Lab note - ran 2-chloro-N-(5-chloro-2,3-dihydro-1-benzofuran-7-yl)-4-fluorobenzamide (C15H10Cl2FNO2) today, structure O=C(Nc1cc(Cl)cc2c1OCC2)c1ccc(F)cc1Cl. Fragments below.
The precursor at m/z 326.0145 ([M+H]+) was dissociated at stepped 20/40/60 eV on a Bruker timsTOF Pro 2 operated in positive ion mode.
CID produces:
Abundant, over 30%: 128.9907 [C6H3ClF+] 156.9858 [C7H3ClFO+]. Less abundant, 5 to 30%: 108.9841 [C6H2Cl+] 125.0157 [C7H6Cl+] 308.0042 [C15H9Cl2FNO+] 326.0149 [C15H11Cl2FNO2+]. Low abundance, up to 5%: 89.0386 [C7H5+] 118.0415.
